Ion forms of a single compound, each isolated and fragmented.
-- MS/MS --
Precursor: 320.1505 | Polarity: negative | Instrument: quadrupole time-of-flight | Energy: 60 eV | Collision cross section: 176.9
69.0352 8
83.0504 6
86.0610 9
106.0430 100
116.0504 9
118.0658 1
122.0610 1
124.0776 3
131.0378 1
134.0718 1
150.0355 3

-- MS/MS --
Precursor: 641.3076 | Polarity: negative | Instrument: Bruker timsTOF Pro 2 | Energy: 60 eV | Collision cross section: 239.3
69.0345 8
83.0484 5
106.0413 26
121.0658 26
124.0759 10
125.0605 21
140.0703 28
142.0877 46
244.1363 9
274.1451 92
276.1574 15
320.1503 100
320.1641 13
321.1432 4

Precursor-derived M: 321.1578 from 320.1505 as [M-H]-, 321.1574 from 641.3076 as [2M-H]-.
{"formula": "C17H23NO5", "fragments": "from the [2M-H]- precursor, 320.1503 C17H22NO5-; 274.1451 C16H20NO3-; 142.0877 C7H12NO2-; 140.0703 C7H10NO2-; 121.0658 C8H9O-", "smiles": "COc1cc(C(=O)O)ccc1CCNC(=O)C1CCC(O)CC1"}
